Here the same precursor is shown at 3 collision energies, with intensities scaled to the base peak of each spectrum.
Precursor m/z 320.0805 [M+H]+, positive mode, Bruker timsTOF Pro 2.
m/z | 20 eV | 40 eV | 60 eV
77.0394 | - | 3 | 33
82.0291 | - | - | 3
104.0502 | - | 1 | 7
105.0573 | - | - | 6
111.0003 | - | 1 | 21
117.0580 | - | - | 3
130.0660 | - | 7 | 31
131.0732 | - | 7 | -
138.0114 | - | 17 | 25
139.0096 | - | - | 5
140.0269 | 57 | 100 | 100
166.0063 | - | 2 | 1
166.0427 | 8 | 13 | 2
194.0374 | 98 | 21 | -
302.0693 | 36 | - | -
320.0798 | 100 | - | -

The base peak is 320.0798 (C15H15ClN3O3+) when the collision energy is low and 140.0269 (C7H7ClN+) when it is high.
{"formula": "C15H14ClN3O3", "smiles": "Cc1cc(C(=O)NC2CCN(c3ccccc3Cl)C2=O)on1", "name": "N-[1-(2-chlorophenyl)-2-oxopyrrolidin-3-yl]-3-methyl-1,2-oxazole-5-carboxamide"}
